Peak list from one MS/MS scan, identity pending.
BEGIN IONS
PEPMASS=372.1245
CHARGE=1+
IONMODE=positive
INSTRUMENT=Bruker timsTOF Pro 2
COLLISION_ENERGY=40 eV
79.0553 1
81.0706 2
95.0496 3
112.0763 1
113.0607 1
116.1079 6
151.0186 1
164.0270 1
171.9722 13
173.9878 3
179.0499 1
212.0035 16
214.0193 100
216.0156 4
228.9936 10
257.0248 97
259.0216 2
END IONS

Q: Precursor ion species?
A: [M+H]+
Q: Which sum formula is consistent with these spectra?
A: C17H23Cl2N3O2
Q: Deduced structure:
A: CC(C)(O)C1CN(C(=O)NC2CCN(c3ccc(Cl)cc3Cl)C2)C1
Q: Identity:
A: N-[1-(2,4-dichlorophenyl)pyrrolidin-3-yl]-3-(2-hydroxypropan-2-yl)azetidine-1-carboxamide
